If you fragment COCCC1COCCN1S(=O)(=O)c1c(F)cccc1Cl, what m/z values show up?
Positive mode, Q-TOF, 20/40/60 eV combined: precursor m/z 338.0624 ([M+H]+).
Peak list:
84.0451		0.471
86.0609		0.082
108.9845		0.067
112.0762		0.038
113.0837		0.024
116.9906		0.065
128.9907		0.228
144.9857		0.144
156.9969		0.080
176.9577		0.022
192.9527		0.168
235.9949		0.130
278.0057		1.000
306.0366		0.169
338.0634		0.021
CCS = 160.4
